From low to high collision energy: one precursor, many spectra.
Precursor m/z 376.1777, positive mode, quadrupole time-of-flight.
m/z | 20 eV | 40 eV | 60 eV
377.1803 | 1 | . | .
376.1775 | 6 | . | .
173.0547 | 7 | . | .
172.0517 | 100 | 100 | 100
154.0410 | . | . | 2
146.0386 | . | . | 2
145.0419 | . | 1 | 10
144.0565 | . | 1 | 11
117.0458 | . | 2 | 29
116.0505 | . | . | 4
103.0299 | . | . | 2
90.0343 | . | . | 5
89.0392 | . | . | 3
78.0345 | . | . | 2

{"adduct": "[M+H]+", "fragments": "172.0517 C9H6N3O+, 145.0419 C8H5N2O+, 144.0565 C8H6N3+, 117.0458 C7H5N2+", "formula": "C21H21N5O2", "smiles": "CN(C(=O)c1cccnc1-n1cccn1)C1CCCN(c2ccccc2)C1=O"}
